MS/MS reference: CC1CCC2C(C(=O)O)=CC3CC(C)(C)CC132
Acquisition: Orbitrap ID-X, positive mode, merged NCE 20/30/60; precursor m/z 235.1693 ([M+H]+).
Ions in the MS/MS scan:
mz,intensity,formula
67.054,18,C5H7+
91.054,11,C7H7+
95.085,31,C7H11+
105.070,11,C8H9+
123.080,22,C8H11O+
137.096,13,C9H13O+
147.081,12,C10H11O+
161.096,15,C11H13O+
175.112,10,C12H15O+
189.164,8,C14H21+
217.159,39,C15H21O+
235.170,100,C15H23O2+
